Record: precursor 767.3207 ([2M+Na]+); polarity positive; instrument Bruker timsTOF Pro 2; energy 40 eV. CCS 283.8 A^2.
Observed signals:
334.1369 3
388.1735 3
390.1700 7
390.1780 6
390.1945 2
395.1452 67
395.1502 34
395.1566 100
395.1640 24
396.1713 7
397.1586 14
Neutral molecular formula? C21H22F2N2O2. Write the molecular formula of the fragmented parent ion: C42H44F4N4NaO4+. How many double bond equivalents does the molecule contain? 11.
